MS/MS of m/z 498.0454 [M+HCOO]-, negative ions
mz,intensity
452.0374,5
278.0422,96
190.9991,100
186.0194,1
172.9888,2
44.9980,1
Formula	C18H13F6NO4S
Class	Benzenoids > Benzene and substituted derivatives > Diphenylethers
Groups	nitrile; benzene ring; trifluoromethyl
Name	BAY 59-3074
Smiles	N#Cc1c(Oc2cccc(OS(=O)(=O)CCCC(F)(F)F)c2)cccc1C(F)(F)F
Instrument	Orbitrap ID-X
Collision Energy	NCE 20
